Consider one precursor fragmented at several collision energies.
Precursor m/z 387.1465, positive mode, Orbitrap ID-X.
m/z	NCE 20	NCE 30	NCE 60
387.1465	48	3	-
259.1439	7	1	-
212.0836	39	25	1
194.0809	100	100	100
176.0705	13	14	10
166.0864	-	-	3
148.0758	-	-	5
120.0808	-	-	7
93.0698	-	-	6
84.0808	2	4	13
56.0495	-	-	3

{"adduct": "[M+H]+", "fragments": "212.0836 C11H15ClNO+; 176.0705 C10H10NO2+; 84.0808 C5H10N+", "formula": "C21H23ClN2O3", "smiles": "O=C(c1cc2c([nH]c1=O)CCCC2)N1CCCC(Oc2ccccc2Cl)C1"}
